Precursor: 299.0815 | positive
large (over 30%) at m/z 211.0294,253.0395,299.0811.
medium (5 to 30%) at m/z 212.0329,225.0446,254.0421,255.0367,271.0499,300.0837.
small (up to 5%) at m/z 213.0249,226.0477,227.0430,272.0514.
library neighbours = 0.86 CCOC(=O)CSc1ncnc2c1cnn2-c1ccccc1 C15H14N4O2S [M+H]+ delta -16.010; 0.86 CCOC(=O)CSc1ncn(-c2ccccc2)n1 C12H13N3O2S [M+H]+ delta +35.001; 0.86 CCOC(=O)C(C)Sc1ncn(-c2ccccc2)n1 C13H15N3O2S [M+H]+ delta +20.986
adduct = [M+H]+
formula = C11H14N4O4S
precursor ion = C11H15N4O4S+
fragments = 271.0499 C9H11N4O4S+, 253.0395 C9H9N4O3S+, 225.0446 C8H9N4O2S+, 211.0294 C7H7N4O2S+
groups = ester; thioether; imidazole; pyrimidine
smiles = CCOC(=O)CSc1nc2c([nH]1)c(=O)n(C)c(=O)n2C
instrument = Bruker timsTOF Pro 2
collision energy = 20 eV
ccs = 167.0
